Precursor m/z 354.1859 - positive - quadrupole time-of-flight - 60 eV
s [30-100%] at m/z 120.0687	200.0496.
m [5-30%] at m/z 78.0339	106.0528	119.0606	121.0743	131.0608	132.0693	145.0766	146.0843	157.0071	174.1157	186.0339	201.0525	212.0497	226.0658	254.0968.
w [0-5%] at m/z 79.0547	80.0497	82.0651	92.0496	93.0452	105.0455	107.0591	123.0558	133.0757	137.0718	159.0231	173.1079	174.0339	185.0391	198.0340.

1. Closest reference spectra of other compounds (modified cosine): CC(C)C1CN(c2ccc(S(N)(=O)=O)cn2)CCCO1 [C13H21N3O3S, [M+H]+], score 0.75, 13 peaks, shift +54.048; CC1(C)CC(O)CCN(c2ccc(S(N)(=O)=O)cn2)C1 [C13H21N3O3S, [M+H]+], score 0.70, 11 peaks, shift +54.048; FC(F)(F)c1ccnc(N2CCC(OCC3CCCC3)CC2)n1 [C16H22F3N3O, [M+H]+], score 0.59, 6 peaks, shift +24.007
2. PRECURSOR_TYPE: [M+H]+
3. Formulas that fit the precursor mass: C14H25F6NO2 (-0.9 ppm), C17H27N3O3S (+3.7 ppm), C16H30Cl2FN3 (-4.1 ppm), C10H24FN9O2S (+8.1 ppm); 39 CHNOPSFCl formulas within 10 ppm
4. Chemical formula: C17H27N3O3S
5. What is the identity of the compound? N-(cyclopropylmethyl)-6-[3-(ethoxymethyl)piperidin-1-yl]pyridine-3-sulfonamide
6. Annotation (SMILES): CCOCC1CCCN(c2ccc(S(=O)(=O)NCC3CC3)cn2)C1
